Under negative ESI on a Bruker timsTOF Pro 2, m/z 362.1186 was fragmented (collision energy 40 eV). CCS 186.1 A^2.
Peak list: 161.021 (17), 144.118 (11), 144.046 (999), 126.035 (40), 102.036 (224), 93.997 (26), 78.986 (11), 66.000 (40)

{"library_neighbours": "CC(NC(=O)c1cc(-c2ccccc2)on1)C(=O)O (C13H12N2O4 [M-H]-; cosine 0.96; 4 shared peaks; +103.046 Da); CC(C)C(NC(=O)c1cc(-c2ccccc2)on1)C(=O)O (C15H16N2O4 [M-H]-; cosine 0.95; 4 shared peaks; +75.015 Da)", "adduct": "[M-H]-", "neutral_mass": "363.1253", "candidate_formulas": "C17H21N3O4S (+1.7 ppm), C11H22N7O3PS (+4.5 ppm), C14H17N7O5 (-8.9 ppm); 93 CHNOPSFCl formulas within 10 ppm", "formula": "C17H21N3O4S", "fragments": "144.046 C9H6NO-; 126.035 C9H4N-; 66.000 C3NO-", "smiles": "CS(=O)(=O)NCC1CCCCN1C(=O)c1cc(-c2ccccc2)on1", "name": "N-{[1-(5-phenyl-1,2-oxazole-3-carbonyl)piperidin-2-yl]methyl}methanesulfonamide"}
